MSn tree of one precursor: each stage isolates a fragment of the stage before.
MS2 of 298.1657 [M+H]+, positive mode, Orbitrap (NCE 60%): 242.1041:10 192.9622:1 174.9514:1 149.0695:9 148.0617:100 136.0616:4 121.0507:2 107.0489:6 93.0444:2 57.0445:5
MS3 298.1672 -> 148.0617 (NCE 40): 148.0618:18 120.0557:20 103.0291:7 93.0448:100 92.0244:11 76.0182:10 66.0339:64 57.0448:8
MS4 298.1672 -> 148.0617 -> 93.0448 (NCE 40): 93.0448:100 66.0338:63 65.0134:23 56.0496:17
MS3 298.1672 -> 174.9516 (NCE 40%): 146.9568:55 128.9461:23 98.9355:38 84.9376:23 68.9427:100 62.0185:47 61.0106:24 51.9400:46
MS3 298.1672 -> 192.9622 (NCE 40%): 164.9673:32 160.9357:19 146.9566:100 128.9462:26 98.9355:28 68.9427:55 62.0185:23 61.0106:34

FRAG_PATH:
C16H20N5O+ -(C10H14O)-> C6H6N5+ -(CHN3)-> C5H5N2+
1. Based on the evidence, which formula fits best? C16H19N5O
2. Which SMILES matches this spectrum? c1nc(N)c2c(Cc3ccccc3O)nn(C(C)(C)C)c2n1
3. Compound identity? 2OH-BNPP1
